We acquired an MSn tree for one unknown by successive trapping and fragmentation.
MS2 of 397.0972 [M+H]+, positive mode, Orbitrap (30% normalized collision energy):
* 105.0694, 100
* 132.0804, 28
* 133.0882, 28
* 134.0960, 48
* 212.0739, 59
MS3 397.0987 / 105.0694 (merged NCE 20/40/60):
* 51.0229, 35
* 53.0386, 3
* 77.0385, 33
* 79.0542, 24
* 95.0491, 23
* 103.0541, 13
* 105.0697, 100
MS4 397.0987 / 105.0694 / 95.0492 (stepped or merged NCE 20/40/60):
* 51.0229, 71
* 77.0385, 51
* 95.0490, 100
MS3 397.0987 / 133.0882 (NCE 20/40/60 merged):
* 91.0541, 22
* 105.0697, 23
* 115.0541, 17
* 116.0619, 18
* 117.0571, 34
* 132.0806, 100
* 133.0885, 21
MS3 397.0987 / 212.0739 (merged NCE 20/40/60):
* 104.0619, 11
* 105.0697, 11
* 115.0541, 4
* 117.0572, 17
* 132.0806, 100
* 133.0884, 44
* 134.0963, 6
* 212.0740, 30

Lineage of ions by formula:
C18H22ClN2O4S+, minus C10H13ClN2O4S gives C8H9+
C18H22ClN2O4S+, minus C9H11ClNO4S gives C9H11N+
C18H22ClN2O4S+, minus C8H8ClNO2 gives C10H14NO2S+
Q: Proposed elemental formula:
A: C18H21ClN2O4S
Q: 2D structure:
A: COc1ccc(NC(=O)CN(CCc2ccccc2)S(C)(=O)=O)cc1Cl
